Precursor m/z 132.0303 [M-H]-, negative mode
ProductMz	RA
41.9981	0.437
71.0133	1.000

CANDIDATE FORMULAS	C4H7NO4 (+0.5 ppm)
FORMULA	C4H7NO4
PRECURSOR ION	C4H6NO4-
CLASS	Organic acids and derivatives > Carboxylic acids and derivatives > Amino acids, peptides, and analogues
SMILES	C(=O)(O)CC(N)C(=O)O
INSTRUMENT	Orbitrap ID-X
COLLISION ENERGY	NCE 60%
